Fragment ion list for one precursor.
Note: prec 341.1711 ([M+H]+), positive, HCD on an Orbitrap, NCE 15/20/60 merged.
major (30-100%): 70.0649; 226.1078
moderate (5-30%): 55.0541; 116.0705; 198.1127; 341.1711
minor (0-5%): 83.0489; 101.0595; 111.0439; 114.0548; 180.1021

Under [M+H]+, neutral M equals 341.1711 - 1.0073 = 340.1638 Da.
Got 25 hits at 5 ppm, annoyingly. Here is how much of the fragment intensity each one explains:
C16H24N2O6 +1.1 ppm, 100%
C14H26F2N2O3S +1.8 ppm, 99%
C17H20N6O2 -2.8 ppm, 62%
C9H22ClFN10O -3.6 ppm, 64%
C10H25N6O5P +4.2 ppm, 99%
Preferred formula C16H24N2O6 -- +1.1 ppm, RDBE 6, strongest fragment support.
Key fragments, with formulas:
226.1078 C11H16NO4+, loss of C5H9NO2
198.1127 C10H16NO3+, loss of C6H9NO3
116.0705 C5H10NO2+, loss of C11H15NO4
70.0649 C4H8N+, loss of C12H17NO6; pyrrolinium (proline/pyrrolidine immonium)
55.0541 C4H7+, loss of C12H18N2O6
Here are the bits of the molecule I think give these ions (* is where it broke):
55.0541 *CCCC*
Q: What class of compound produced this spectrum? Carboxylic acids and derivatives / Amino acids, peptides, and analogues
Identified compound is Miridesap; C16H24N2O6; O=C(O)C1CCCN1C(=O)CCCCC(=O)N1CCCC1C(=O)O
